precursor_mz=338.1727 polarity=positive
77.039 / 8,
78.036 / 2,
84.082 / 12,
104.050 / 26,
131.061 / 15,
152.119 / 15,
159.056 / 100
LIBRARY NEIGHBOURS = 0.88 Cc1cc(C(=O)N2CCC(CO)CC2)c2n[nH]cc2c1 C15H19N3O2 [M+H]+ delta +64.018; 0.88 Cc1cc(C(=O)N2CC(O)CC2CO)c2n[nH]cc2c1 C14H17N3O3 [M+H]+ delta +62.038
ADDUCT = [M+H]+
FORMULA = C17H19N7O
PRECURSOR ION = C17H20N7O+
SMILES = c1ccnn1C1CCCN(C(=O)c2ccc(-n3cnnn3)c(C)c2)C1
INSTRUMENT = Bruker timsTOF Pro 2
COLLISION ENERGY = stepped 20/40/60 eV
CCS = 186.2
